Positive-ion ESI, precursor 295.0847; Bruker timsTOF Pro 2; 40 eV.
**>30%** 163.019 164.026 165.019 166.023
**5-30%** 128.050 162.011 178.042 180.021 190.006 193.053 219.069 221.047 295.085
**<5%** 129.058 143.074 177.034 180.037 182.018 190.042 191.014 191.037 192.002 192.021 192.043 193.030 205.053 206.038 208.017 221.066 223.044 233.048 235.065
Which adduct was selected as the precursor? [M+H]+. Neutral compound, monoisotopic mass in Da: 294.0771. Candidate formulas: C14H15ClN2O3 (+1.0 ppm), C9H18ClF3N2OS (-2.1 ppm), C10H19ClF3O2P (+3.7 ppm), C12H20ClO4P (-4.6 ppm), C11H15FO8 (+7.9 ppm); 50 CHNOPSFCl formulas within 10 ppm. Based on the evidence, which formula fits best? C14H15ClN2O3. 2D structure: OCC(O)CN(C)C(=O)c1ccnc2cc(Cl)ccc12.
